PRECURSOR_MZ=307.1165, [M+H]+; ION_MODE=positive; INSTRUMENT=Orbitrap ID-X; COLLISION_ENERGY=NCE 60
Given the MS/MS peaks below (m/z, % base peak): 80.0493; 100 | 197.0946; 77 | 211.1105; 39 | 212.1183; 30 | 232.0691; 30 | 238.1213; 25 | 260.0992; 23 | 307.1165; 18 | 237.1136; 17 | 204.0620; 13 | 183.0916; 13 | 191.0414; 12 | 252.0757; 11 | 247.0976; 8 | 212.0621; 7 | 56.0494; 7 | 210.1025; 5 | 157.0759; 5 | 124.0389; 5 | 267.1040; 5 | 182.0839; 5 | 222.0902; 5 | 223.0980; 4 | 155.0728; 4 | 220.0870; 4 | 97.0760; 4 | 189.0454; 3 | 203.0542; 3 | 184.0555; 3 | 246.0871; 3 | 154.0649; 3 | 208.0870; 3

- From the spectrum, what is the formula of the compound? C15H13F3N4
- 2D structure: CNc1cc(C)nc2c(-c3ccccc3)c(C(F)(F)F)nn12
